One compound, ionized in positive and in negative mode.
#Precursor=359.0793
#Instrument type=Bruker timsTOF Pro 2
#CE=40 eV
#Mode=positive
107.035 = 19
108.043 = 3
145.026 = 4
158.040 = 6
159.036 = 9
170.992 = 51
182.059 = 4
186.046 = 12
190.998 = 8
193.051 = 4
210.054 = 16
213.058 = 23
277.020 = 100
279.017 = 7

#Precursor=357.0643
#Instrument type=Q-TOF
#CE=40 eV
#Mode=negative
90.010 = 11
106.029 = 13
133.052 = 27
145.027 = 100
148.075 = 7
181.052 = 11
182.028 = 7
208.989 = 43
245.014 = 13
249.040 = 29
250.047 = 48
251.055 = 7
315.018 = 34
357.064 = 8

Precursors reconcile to 358.0720 from 359.0793 as [M+H]+; 358.0716 from 357.0643 as [M-H]-.
Q: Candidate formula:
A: C14H13F3N4O2S
Q: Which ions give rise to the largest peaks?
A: from the [M-H]- precursor, 315.018 C11H6F3N4O2S-; 245.014 C10H5N4O2S-; 208.989 C7H4F3O2S-; 145.027 C7H4F3-; 133.052 C6H5N4-
Q: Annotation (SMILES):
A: CC(C)n1cc(C#N)c(NS(=O)(=O)c2ccccc2C(F)(F)F)n1
Q: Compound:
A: N-[4-cyano-1-(propan-2-yl)-1H-pyrazol-3-yl]-2-(trifluoromethyl)benzene-1-sulfonamide
